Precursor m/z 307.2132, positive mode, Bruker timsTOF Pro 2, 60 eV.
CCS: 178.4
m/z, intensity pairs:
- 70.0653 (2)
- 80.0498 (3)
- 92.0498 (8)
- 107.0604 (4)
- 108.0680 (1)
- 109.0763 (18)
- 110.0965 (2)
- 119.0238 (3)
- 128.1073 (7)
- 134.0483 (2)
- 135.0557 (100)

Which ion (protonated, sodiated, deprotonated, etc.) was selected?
[M+H]+
Neutral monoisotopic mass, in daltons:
306.2056
Which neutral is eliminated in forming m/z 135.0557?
C9H20N2O
MolecularFormula:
C16H26N4O2
rdbe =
6
Structure, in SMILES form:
Cc1cnccc1NC(=O)NCCCN1CC(C)OC(C)C1
Exam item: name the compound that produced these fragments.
3-[3-(2,6-dimethylmorpholin-4-yl)propyl]-1-(3-methylpyridin-4-yl)urea
